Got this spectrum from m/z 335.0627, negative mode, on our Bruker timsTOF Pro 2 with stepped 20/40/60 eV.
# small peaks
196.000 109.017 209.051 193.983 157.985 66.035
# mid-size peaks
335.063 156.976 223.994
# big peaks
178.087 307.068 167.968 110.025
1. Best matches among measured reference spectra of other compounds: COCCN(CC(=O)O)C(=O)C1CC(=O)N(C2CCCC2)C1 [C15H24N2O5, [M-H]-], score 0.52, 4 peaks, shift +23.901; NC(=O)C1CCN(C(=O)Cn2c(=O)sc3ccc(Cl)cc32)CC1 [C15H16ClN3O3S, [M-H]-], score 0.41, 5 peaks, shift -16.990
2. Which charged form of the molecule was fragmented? [M-H]-
3. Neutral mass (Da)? 336.0699
4. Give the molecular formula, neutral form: C16H17ClN2O2S
5. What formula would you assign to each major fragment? 307.068 C15H16ClN2OS-, 223.994 C10H7ClNOS-, 196.000 C9H7ClNS-, 178.087 C10H12NO2-, 167.968 C7H3ClNS-, 110.025 C5H4NO2-
6. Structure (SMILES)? c12ccc(Cl)cc1N1C(=O)CCC1(C(=O)NC1CCCC1)S2
